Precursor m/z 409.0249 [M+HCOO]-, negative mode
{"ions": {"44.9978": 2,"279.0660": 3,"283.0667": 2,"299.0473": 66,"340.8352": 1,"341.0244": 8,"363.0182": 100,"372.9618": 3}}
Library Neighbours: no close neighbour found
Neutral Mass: 364.0279
Formula: C12H20Cl4N2O2
Precursor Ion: C13H21Cl4N2O4-
Fragments: 363.0182 C12H19Cl4N2O2-, 299.0473 C11H18Cl3N2O-, 279.0660 C11H17Cl2N2O2-
Neutral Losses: CH2O2 (formic acid from the adduct) to 363.0182
Class: Organic acids and derivatives > Carboxylic acids and derivatives > Carboxylic acid derivatives
Smiles: O=C(NCCCCCCCCNC(=O)C(Cl)Cl)C(Cl)Cl
Instrument: Orbitrap ID-X
Collision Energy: NCE 15%
